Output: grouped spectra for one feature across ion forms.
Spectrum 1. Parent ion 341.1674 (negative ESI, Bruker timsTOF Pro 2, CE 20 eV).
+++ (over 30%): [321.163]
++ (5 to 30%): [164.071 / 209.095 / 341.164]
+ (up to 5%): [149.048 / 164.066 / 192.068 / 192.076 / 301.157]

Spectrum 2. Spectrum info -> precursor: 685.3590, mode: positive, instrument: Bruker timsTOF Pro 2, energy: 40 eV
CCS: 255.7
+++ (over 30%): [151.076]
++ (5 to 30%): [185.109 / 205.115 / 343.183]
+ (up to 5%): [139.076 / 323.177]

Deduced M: 342.1747 from 341.1674 as [M-H]-, 342.1759 from 685.3590 as [2M+H]+.
Q: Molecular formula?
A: C17H24F2N2O3
Q: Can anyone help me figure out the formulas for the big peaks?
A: from the [M-H]- precursor, 321.163 C17H22FN2O3-, 301.157 C17H21N2O3-, 209.095 C10H13N2O3-, 192.068 C10H10NO3-, 164.071 C9H10NO2-
Q: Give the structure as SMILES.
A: c1(OC)cc(CNC(=O)NCC2CCC(F)(F)CC2)ccc1OC
